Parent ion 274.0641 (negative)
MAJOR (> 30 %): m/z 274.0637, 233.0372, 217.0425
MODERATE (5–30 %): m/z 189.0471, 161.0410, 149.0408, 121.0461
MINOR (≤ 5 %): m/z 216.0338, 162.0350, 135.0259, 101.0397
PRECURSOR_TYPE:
[M-H]-
Formula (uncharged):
C13H10FN3O3
What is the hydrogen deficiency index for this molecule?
10
Structure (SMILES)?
Cc1nonc1NC(=O)c1oc2ccc(F)cc2c1C
MS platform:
Bruker timsTOF Pro 2
Which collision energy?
20/40/60 eV combined
CCS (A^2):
160.5
